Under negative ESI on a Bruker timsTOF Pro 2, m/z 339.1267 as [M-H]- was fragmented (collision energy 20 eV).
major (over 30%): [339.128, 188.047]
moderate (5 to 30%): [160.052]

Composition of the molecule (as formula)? C18H17FN4O2. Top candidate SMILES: Cc1[nH]c2ccnn2c(=O)c1CC(=O)N1CCCc2ccc(F)cc21.
